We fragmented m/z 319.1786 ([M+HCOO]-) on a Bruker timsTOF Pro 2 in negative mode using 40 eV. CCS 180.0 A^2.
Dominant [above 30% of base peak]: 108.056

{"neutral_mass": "274.1794", "formula": "C15H22N4O", "fragments": "108.056 C5H6N3-", "rdbe": "7", "smiles": "O=C(NCCn1cnnc1C1CC1)C1CC12CCCC2"}
